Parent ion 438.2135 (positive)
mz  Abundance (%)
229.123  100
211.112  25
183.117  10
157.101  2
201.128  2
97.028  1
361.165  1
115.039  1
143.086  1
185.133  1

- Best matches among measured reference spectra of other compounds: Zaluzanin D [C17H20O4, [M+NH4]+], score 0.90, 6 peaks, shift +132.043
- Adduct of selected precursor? [M+NH4]+
- neutral_monoisotopic_mass: 420.1784
- Write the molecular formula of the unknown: C22H28O8
- What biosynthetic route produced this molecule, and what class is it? Terpenoids > Sesquiterpenoids > Germacrane sesquiterpenoids
- Canonical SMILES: C=C1C(=O)OC2C=C(C)C(OC(C)=O)CC=C(C)CC(OC(=O)C(=CCO)CO)C12
- Instrument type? Orbitrap ID-X
- Collision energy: NCE 15%
